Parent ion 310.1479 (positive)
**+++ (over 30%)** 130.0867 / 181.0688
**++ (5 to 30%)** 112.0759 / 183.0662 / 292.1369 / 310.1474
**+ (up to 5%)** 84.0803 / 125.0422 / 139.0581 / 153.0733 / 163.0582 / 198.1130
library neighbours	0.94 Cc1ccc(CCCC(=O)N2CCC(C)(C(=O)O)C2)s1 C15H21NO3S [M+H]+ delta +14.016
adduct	[M+H]+
formula	C16H23NO3S
rdbe	6
smiles	Cc1cc(CCCC(=O)N2CCCC(C(=O)O)C2)c(C)s1
instrument	Bruker timsTOF Pro 2
collision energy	20 eV
ccs	168.8
